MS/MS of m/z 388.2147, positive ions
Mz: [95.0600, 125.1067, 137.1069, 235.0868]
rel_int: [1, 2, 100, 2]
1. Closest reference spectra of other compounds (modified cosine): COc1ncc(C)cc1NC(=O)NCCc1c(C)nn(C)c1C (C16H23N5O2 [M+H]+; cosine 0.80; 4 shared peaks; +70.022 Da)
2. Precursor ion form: [M+H]+
3. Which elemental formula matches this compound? C20H26FN5O2
4. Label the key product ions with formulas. 137.1069 C8H13N2+
5. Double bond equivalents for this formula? 10
6. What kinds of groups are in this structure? amide, urea, benzene ring, pyrazole, aryl fluoride
7. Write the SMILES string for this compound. CCCn1cc(CNC(=O)CN2CCN(Cc3ccc(F)cc3)C2=O)c(C)n1
8. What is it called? 2-{3-[(4-FLUOROPHENYL)METHYL]-2-OXOIMIDAZOLIDIN-1-YL}-N-[(3-METHYL-1-PROPYL-1H-PYRAZOL-4-YL)METHYL]ACETAMIDE
9. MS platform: Orbitrap ID-X
10. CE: NCE 20%
